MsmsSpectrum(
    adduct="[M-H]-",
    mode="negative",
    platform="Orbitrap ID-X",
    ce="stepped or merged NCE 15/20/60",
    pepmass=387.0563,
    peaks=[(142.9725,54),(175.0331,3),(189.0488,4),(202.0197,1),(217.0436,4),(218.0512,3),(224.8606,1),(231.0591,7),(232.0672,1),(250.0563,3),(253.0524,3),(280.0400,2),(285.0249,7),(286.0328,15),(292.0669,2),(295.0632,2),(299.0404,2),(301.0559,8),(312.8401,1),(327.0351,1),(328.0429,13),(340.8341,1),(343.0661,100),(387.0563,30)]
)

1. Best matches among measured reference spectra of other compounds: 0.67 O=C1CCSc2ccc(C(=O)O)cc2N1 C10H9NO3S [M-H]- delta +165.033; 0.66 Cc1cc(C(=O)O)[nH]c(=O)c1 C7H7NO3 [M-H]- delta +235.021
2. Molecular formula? C19H17ClN2O3S
3. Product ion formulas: 343.0661 C18H16ClN2OS-, 328.0429 C17H13ClN2OS-, 142.9725 C6H4ClS-
4. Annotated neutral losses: CO2 (carbon dioxide) to 343.0661
5. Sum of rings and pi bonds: 12
6. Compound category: Indoles and derivatives / Indolyl carboxylic acids and derivatives
7. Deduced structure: c1(Sc2ccc(Cl)cc2)c(C)n(CC(=O)O)c2cccc(NC(C)=O)c12
